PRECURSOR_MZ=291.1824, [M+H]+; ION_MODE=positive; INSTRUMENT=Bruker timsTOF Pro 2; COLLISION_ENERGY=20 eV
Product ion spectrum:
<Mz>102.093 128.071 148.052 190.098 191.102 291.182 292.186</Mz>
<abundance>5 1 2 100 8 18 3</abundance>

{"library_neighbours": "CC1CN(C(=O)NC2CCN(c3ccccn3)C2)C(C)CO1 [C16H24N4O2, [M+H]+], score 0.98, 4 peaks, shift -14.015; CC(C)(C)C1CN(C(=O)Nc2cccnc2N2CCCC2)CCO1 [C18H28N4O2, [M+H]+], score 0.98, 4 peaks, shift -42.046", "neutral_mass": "290.1743", "formula": "C15H22N4O2", "fragments": "190.098 C10H12N3O+; 102.093 C5H12NO+", "name": "(3S)-3-methoxy-N-[2-(pyrrolidin-1-yl)pyridin-3-yl]pyrrolidine-1-carboxamide", "smiles": "COC1CCN(C(=O)Nc2cccnc2N2CCCC2)C1"}
